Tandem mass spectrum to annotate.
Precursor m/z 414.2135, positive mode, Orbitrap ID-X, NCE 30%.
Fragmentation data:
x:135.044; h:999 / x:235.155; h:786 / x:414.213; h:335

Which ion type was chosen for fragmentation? [M+H]+. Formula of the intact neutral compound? C21H27N5O4. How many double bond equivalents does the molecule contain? 11. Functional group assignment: amide, tertiary amine, benzene ring, piperidine. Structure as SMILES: Cn1nc(C2CCN(CC(=O)NCc3ccc4c(c3)OCO4)CC2)n(C2CC2)c1=O.
